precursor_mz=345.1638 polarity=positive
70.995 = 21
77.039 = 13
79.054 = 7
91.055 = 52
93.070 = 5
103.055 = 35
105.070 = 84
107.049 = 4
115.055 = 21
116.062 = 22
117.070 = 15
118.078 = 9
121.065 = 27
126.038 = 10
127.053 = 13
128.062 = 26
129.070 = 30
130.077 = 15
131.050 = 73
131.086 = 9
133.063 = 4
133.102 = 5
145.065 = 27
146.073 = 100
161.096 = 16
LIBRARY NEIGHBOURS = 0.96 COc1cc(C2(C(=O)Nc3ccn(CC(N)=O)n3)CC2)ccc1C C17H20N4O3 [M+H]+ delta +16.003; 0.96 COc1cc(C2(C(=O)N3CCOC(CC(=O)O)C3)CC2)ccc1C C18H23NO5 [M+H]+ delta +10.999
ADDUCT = [M+H]+
NEUTRAL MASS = 344.1558
FORMULA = C19H24N2O2S
RDBE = 9
GROUPS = amide, methoxy, benzene ring, thiazole
SMILES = CCc1nc(CN(C)C(=O)C2(c3ccc(C)c(OC)c3)CC2)cs1
INSTRUMENT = Bruker timsTOF Pro 2
COLLISION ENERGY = 60 eV
CCS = 185.3
